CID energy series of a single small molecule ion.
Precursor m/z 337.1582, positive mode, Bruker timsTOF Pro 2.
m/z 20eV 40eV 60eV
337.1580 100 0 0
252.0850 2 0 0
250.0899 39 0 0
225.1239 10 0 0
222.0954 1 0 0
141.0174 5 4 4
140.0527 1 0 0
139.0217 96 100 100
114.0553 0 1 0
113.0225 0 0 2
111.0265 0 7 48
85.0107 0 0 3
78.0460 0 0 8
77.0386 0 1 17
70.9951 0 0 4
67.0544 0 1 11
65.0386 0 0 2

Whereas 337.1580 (C17H25N2O3S+) is the most intense fragment under gentle conditions, 139.0217 (C7H7OS+) prevails under harsh ones.
Ionization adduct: [M+H]+
Composition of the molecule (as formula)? C17H24N2O3S
Identify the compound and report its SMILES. Cc1cc(C(=O)N2CCCC(C(=O)N3CCOCC3)C2)c(C)s1
